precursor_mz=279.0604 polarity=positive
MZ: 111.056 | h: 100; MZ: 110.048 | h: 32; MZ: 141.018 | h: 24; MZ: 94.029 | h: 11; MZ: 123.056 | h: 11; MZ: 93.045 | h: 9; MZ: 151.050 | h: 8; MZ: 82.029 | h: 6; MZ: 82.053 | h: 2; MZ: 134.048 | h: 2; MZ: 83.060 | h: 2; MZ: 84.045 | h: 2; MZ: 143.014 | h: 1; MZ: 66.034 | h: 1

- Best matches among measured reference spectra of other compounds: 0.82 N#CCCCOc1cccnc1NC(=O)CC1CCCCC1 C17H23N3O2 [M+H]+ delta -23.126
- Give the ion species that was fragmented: [M+H]+
- Candidate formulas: C13H11FN2O2S (+2.1 ppm), C5H16ClFN6S2 (-6.9 ppm), C6H14ClF2N4O2P (+7.3 ppm); 48 CHNOPSFCl formulas within 10 ppm
- What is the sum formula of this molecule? C13H11FN2O2S
- Formula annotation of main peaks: 151.050 C7H7N2O2+, 141.018 C7H6FS+, 111.056 C5H7N2O+, 110.048 C5H6N2O+, 94.029 C5H4NO+, 93.045 C5H5N2+
- Structural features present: amide, thioether, benzene ring, pyridine, aryl fluoride
- Give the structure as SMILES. O=C(CSc1ccc(F)cc1)Nc1ncccc1O
- What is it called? 2-[(4-fluorophenyl)sulfanyl]-N-(3-hydroxypyridin-2-yl)acetamide
- Instrument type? Bruker timsTOF Pro 2
- Energy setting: 40 eV
- Collision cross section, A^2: 159.5
